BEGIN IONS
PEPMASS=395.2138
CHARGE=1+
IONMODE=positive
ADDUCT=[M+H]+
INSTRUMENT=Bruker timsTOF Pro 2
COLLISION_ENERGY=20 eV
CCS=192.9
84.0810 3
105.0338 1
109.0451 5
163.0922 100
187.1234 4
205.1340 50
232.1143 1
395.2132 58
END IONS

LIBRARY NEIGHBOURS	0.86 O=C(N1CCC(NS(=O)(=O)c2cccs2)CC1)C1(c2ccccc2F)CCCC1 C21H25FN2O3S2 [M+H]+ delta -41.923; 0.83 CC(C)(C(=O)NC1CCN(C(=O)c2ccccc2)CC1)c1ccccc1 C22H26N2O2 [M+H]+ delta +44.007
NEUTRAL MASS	394.2057
CANDIDATE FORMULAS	C24H27FN2O2 (+2.2 ppm), C24H30N2OS (-3.5 ppm), C18H29F3N2O4 (-3.6 ppm), C14H31N6O5P (-7.2 ppm), C18H32ClFN2O4 (+7.8 ppm); 66 CHNOPSFCl formulas within 10 ppm
FORMULA	C24H27FN2O2
GROUPS	amide; benzene ring; piperidine; aryl fluoride
SMILES	O=C(NC1CCN(C(=O)C2(c3cccc(F)c3)CCCC2)CC1)c1ccccc1
